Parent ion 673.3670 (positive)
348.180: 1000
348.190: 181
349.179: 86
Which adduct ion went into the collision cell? [2M+Na]+
What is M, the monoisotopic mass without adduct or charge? 325.1903
Molecular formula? C18H23N5O
Give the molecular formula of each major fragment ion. 348.180 C18H23N5NaO+
Unsaturation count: 10
Instrument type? Bruker timsTOF Pro 2
Which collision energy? 20/40/60 eV combined
CCS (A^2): 238.7
